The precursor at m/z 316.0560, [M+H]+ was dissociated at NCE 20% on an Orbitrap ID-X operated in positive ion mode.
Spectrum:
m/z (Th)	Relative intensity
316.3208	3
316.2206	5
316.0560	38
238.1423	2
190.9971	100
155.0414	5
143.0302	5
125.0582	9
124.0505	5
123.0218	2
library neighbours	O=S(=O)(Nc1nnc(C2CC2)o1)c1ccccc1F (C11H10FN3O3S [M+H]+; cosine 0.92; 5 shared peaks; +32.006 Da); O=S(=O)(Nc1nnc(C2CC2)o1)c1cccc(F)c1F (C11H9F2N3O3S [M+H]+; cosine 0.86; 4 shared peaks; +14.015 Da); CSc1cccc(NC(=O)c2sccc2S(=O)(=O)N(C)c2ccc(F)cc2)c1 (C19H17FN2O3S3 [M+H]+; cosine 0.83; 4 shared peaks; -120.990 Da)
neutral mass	315.0489
formula	C12H11F2N3O3S
fragments	190.9971 C7H5F2O2S+; 125.0582 C5H7N3O+; 124.0505 C5H6N3O+
groups	sulfonamide, benzene ring, aryl fluoride
smiles	Cc1cc(F)c(S(=O)(=O)Nc2nnc(C3CC3)o2)cc1F
